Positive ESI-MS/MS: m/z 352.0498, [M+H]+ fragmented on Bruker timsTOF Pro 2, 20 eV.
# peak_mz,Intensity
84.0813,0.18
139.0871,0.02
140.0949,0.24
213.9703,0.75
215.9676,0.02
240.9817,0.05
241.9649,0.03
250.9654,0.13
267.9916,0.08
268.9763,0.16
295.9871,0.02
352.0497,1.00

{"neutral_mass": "351.0420", "formula": "C13H13ClF3N3OS", "rdbe": "7", "smiles": "FC(F)(F)c1cnc(SCc2noc(C(C)(C)C)n2)c(Cl)c1"}
